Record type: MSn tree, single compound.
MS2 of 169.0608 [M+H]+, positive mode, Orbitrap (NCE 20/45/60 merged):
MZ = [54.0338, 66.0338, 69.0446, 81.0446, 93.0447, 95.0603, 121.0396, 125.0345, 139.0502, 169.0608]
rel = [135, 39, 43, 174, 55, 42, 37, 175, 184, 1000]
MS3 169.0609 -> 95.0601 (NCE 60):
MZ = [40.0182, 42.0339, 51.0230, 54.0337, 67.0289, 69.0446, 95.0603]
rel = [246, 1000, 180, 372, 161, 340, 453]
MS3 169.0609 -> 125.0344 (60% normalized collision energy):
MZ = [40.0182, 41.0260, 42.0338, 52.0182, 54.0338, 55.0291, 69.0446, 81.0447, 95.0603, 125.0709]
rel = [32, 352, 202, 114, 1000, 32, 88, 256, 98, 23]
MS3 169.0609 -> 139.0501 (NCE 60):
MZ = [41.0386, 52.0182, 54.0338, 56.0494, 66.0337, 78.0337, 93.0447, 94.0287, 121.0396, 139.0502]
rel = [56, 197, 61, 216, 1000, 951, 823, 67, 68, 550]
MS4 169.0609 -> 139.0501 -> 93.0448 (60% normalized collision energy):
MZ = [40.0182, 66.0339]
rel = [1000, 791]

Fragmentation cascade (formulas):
C7H9N2O3+ -(C2H2O3)-> C5H7N2+
C7H9N2O3+ -(C2H4O)-> C5H5N2O2+
C7H9N2O3+ -(CH2O)-> C6H7N2O2+ -(CH2O2)-> C5H5N2+
formula	C7H8N2O3
smiles	O=C(O)c1cnc2n1CCOC2
